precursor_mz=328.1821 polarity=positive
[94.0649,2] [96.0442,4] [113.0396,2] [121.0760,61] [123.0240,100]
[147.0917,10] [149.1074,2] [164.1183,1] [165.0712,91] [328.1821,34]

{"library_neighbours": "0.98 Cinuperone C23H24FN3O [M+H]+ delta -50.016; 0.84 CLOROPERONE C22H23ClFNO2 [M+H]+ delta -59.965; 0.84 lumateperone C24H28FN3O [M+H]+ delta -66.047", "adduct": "[M+H]+", "formula": "C19H22FN3O", "fragments": "165.0712 C10H10FO+, 147.0917 C9H11N2+, 123.0240 C7H4FO+, 121.0760 C7H9N2+, 96.0442 C5H6NO+", "class": "Organic oxygen compounds > Organooxygen compounds > Carbonyl compounds", "smiles": "O=C(CCCN1CCN(c2ccccn2)CC1)c1ccc(F)cc1", "name": "Azaperone", "instrument": "Orbitrap ID-X", "collision_energy": "merged NCE 20/30/60"}
